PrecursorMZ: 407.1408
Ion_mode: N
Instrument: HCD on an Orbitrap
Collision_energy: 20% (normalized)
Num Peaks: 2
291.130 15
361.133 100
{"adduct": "[M+HCOO]-", "formula": "C14H20F6N2O2", "fragments": "291.130 C11H17F6N2-", "smiles": "CC1(C)CC(NC(=O)C(F)(F)F)CC(C)(CNC(=O)C(F)(F)F)C1"}
